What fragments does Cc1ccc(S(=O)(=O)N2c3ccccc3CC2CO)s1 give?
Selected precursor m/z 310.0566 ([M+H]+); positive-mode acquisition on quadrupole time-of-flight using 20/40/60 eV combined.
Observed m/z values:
91.055  11; 117.058  2; 118.066  100; 149.084  25
Ion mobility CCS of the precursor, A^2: 158.7
